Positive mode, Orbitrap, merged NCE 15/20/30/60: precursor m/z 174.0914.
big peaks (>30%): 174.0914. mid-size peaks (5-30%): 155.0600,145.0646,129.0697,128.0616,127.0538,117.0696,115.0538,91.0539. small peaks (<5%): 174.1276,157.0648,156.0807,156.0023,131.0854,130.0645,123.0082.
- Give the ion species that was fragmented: [M+H-H2O]+
- Which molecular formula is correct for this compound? C11H13NO2
- Calculated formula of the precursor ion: C11H12NO+
- Output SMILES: O=C(O)C1CNCC1c1ccccc1
